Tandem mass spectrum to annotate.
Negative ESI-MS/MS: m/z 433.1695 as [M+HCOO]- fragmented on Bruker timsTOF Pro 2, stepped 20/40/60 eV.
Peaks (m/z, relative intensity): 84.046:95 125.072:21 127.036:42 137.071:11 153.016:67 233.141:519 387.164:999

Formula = C20H22F2N4O2
Smiles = C1C(NC(=O)C2CC2)C(c2nccn2C)CN1C(=O)Cc1cc(F)ccc1F
